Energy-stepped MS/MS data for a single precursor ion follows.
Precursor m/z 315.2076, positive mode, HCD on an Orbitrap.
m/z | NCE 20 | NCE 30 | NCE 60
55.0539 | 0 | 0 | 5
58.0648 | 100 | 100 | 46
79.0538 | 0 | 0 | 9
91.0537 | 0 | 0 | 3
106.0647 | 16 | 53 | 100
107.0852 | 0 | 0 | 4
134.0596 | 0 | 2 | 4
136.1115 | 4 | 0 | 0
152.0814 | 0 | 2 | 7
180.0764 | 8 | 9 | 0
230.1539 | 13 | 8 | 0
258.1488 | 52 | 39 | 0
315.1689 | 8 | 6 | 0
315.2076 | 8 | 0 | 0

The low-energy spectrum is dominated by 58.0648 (C3H8N+), the high-energy spectrum by 106.0647 (C7H8N+).
Which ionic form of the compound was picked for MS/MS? [M+H]+
Fragment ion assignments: 258.1488 C16H20NO2+, 230.1539 C15H20NO+, 106.0647 C7H8N+, 58.0648 C3H8N+
Predicted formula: C19H26N2O2
Q: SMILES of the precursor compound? O=C(CCC1CCCC1)Nc1ccc(CC(=O)NC2CC2)cc1
